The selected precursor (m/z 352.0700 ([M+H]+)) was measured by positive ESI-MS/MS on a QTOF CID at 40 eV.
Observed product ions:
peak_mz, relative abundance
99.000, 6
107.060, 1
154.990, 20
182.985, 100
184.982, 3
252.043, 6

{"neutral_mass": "351.0622", "precursor_ion": "C15H15ClN3O5+", "fragments": "252.043 C12H11ClNO3+; 182.985 C8H4ClO3+; 154.990 C7H4ClO2+; 99.000 C5H4Cl+", "formula": "C15H14ClN3O5", "rdbe": "10", "groups": "amide, benzene ring, pyrazole, aryl chloride", "smiles": "O=C(NC1COCC1Oc1cn[nH]c1)c1cc(Cl)c2c(c1)OCO2"}
